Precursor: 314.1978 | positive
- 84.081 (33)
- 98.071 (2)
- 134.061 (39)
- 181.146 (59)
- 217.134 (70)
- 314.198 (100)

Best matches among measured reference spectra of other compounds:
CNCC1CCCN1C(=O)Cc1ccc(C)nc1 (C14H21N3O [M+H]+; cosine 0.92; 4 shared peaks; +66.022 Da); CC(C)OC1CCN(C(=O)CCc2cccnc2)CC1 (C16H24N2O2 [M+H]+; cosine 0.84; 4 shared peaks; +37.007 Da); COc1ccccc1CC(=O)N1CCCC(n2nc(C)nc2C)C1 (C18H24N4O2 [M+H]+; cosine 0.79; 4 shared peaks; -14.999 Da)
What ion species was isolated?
[M+H]+
Formula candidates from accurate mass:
C17H23N5O (+0.8 ppm), C13H28FNO6 (+1.5 ppm), C14H24FN5O2 (-2.8 ppm); 18 CHNOPSFCl formulas within 10 ppm
Chemical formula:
C17H23N5O
Which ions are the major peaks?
217.134 C13H17N2O+; 181.146 C9H17N4+; 134.061 C8H8NO+
Diagnostic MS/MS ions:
84.081 = tetrahydropyridinium (piperidine type)
What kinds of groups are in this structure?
amide; pyridine; piperidine
Structure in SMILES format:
Cc1ccc(CC(=O)N2CCCC(n3nc(C)nc3C)C2)cn1
Instrument:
Bruker timsTOF Pro 2
Energy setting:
20 eV
CCS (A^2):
172.2
